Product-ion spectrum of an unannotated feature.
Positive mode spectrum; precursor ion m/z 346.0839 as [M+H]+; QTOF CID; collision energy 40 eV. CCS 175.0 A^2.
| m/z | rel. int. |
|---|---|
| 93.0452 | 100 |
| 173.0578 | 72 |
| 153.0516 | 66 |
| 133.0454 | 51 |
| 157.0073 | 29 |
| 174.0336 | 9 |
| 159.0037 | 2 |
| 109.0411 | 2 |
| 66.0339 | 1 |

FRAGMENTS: 173.0578 C9H8F3+, 153.0516 C9H7F2+, 93.0452 C5H5N2+
FORMULA: C14H14F3N3O2S
NAME: 2-({1-[4-(trifluoromethyl)phenyl]ethyl}amino)pyridine-3-sulfonamide
SMILES: CC(Nc1ncccc1S(N)(=O)=O)c1ccc(C(F)(F)F)cc1
